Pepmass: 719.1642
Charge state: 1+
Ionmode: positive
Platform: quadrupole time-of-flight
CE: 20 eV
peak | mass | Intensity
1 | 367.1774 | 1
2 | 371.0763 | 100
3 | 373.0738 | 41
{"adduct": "[2M+Na]+", "formula": "C17H17ClN2O4"}
